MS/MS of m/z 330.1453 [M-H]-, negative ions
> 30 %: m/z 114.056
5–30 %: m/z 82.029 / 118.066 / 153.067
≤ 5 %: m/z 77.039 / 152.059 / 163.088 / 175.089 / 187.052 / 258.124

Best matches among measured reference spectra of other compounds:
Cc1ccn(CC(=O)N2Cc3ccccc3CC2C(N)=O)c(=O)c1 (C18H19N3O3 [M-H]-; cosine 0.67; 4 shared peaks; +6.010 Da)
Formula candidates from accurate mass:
C17H21N3O4 (-1.9 ppm), C8H20F3N9S (+3.4 ppm), C11H26ClN3O6 (+4.7 ppm), C15H26FN3S2 (-8.0 ppm), C12H27ClFN3O2S (+8.8 ppm); 43 CHNOPSFCl formulas within 10 ppm
Give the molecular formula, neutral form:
C17H21N3O4
rdbe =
9
Identify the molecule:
1-[2-(2-oxo-4-phenyl-1,3-diazinan-1-yl)acetyl]pyrrolidine-2-carboxylic acid
Assigned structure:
O=C(O)C1CCCN1C(=O)CN1CCC(c2ccccc2)NC1=O
Which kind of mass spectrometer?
Bruker timsTOF Pro 2
Which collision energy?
40 eV
CCS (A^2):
179.4
